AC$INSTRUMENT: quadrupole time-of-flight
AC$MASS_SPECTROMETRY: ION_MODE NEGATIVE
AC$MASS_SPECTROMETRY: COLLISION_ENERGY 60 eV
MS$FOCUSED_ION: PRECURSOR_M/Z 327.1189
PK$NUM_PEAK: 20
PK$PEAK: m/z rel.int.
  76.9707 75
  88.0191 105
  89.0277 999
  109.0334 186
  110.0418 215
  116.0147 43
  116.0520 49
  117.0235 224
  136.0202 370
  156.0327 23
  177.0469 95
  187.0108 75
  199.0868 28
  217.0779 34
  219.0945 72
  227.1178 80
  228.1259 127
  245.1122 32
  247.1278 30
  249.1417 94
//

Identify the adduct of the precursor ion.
[M-H]-
Neutral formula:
C15H21FN2O3S
Notes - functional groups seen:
amide; aniline nitrogen; sulfonamide; benzene ring; piperidine; aryl fluoride
Inferred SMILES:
CCC1CCCCN1C(=O)c1ccc(F)c(NS(C)(=O)=O)c1
